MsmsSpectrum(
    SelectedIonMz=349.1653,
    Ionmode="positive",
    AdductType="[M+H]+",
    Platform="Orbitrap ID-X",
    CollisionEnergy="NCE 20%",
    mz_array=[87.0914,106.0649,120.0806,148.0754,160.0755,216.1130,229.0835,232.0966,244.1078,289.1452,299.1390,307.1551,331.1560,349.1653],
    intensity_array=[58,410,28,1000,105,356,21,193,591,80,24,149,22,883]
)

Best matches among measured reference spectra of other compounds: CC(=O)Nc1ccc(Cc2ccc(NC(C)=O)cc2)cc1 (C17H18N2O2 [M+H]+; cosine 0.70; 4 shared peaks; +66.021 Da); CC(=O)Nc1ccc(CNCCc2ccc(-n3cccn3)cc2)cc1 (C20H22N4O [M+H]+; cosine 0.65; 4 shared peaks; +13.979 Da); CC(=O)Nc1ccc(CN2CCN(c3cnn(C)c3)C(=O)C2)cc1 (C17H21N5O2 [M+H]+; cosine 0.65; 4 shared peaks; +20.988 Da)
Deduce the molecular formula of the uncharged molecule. C20H20N4O2
Which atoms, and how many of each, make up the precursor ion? C20H21N4O2+
What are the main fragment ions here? 307.1551 C18H19N4O+; 244.1078 C13H14N3O2+; 216.1130 C12H14N3O+; 148.0754 C9H10NO+; 106.0649 C7H8N+
Which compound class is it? Organoheterocyclic compounds > Pyrrolidines > Phenylpyrrolidines
SMILES: CN(C)c1cccc(-c2nc(C3CC(=O)N(c4ccccc4)C3)no2)c1
